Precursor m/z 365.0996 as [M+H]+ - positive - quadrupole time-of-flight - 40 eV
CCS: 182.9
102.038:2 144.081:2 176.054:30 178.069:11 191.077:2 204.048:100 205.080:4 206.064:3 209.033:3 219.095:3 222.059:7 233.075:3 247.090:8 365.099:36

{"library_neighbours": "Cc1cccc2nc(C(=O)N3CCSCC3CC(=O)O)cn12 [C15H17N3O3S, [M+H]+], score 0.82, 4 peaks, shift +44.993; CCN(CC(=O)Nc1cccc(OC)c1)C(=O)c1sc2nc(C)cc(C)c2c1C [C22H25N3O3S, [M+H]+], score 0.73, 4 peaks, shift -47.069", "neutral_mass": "364.0915", "formula": "C17H20N2O3S2", "fragments": "204.048 C11H10NOS+; 178.069 C10H12NS+; 176.054 C10H10NS+", "smiles": "Cc1cc(C)c2c(C)c(C(=O)N3CCSCC3CC(=O)O)sc2n1"}
